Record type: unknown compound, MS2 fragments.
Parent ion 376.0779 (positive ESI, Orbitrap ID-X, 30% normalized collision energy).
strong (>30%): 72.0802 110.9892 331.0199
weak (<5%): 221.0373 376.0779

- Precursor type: [M+H]+
- Which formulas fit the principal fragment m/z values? 331.0199 C15H11N2O3S2+, 110.9892 C5H3OS+, 72.0802 C4H10N+
- Suggest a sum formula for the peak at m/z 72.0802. C4H10N+
- Elemental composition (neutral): C17H17N3O3S2
- Rings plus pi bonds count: 11
- Canonical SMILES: CN(C)CCN(C(=O)c1cccs1)c1nc2cc3c(cc2s1)OCO3
